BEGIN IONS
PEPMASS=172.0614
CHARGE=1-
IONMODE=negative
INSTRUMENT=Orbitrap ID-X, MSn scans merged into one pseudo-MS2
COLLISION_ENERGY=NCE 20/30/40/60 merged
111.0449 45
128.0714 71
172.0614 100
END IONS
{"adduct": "[M-H]-", "neutral_mass": "173.0688", "formula": "C7H11NO4", "precursor_ion": "C7H10NO4-", "neutral_losses": "CO2 (carbon dioxide) to 128.0714", "class": "Amino acids, peptides, and analogues", "groups": "carboxylic acid; primary amine", "name": "trans-ACPD", "smiles": "NC1(C(=O)O)CCC(C(=O)O)C1"}
